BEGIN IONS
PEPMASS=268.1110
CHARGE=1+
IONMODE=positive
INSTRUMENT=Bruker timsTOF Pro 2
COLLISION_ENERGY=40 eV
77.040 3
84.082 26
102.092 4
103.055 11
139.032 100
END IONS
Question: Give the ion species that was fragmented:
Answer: [M+H]+
Question: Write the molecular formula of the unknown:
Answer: C14H18ClNO2
Question: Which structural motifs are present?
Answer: amide, alcohol, benzene ring, piperidine, aryl chloride
Question: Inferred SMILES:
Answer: Cc1cccc(Cl)c1CC(=O)N1CCCC(O)C1
